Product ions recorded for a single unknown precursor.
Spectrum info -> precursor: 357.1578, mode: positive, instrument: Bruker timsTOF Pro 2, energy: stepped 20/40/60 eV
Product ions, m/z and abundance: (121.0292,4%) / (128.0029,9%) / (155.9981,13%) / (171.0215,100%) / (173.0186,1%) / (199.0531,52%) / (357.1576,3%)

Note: [M+H]+ assumed; M = 357.1578 - 1.0073 = 356.1505 Da.
Even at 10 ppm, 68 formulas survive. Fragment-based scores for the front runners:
C17H25ClN2O4 +0.7 ppm, 99%
C16H25N2O5P +1.2 ppm, 100%
C15H21FN4O5 +2.6 ppm, 100%
Coverage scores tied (C17H25ClN2O4, C16H25N2O5P); formula set to C17H25ClN2O4 (+0.7 ppm, RDBE 6).
Fragment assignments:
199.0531 C10H12ClO2+, loss of C7H14N2O2
171.0215 C8H8ClO2+, loss of C9H18N2O2
155.9981 C7H5ClO2+, loss of C10H21N2O2
128.0029 C6H5ClO+, loss of C11H21N2O3
121.0292 C7H5O2+, loss of C10H21ClN2O2
We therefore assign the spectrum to CCOc1c(Cl)cc(CN2CCCC2(COC)C(N)=O)cc1OC, a compound of formula C17H25ClN2O4.
